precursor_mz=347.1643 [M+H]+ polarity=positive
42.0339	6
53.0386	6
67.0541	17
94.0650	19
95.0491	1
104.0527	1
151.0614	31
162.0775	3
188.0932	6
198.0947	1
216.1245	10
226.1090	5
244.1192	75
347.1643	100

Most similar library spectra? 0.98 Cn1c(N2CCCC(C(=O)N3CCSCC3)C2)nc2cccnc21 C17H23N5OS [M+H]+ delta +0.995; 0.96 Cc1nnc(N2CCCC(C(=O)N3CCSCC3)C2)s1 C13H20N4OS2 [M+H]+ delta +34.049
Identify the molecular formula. C16H22N6OS
Loss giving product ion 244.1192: C4H9NS
Structure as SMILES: Cn1ncc2c(N3CCCC(C(=O)N4CCSCC4)C3)ncnc21
Give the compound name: 4-(1-{1-methyl-1H-pyrazolo[3,4-d]pyrimidin-4-yl}piperidine-3-carbonyl)thiomorpholine
Instrument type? Orbitrap ID-X
Collision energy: NCE 20/45/60 merged
